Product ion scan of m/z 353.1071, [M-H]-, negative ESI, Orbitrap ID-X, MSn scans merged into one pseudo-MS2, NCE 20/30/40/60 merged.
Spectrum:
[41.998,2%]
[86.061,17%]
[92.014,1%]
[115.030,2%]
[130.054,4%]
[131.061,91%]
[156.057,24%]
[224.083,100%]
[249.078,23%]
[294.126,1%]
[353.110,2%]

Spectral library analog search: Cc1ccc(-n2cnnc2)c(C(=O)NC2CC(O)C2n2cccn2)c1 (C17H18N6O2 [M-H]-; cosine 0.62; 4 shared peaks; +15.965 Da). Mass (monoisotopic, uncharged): 354.1150. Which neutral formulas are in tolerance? C11H21F3O9 (+1.7 ppm), C18H18N4O2S (-1.9 ppm), C18H24ClO3P (-2.2 ppm); 48 CHNOPSFCl formulas within 5 ppm. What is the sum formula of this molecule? C18H18N4O2S. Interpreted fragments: 224.083 C13H10N3O-; 86.061 C4H8NO-. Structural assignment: c1(C)cc(-c2nc3ncccc3o2)ccc1NC(=S)NC(=O)C(C)C.
